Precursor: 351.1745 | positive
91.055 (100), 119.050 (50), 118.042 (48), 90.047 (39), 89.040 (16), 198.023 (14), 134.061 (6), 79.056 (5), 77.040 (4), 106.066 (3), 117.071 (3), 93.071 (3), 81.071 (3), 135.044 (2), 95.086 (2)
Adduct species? [M+H]+. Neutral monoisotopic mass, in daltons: 350.1664. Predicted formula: C18H26N2O3S. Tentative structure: NS(=O)(=O)Cc1cccc(C(=O)N2CCCC2C2CCCCC2)c1. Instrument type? Bruker timsTOF Pro 2. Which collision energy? 60 eV. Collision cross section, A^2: 186.7.
